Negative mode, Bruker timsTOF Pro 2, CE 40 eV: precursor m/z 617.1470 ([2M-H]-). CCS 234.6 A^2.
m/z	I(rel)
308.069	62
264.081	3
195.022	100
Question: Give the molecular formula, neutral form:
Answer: C15H16ClNO4
Question: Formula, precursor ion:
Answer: C30H31Cl2N2O8-
Question: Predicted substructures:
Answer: carboxylic acid; amide; benzene ring; morpholine; aryl chloride
Question: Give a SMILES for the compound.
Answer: C(=O)(O)C1COCCN1C(=O)C1CC1c1cccc(Cl)c1
